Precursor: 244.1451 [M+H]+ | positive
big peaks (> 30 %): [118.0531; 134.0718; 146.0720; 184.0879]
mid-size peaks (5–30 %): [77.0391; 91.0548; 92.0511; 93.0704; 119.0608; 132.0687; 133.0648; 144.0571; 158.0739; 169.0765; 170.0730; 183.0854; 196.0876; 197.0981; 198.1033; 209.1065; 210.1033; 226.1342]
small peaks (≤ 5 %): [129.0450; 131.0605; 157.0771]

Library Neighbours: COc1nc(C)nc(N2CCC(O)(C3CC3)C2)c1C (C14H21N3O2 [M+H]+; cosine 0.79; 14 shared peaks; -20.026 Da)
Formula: C14H17N3O
Groups: alcohol, benzene ring, pyrrolidine, imidazole
Smiles: OC1(C2CC2)CCN(c2nc3ccccc3[nH]2)C1
Instrument: Bruker timsTOF Pro 2
Collision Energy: 40 eV
Ccs: 156.9
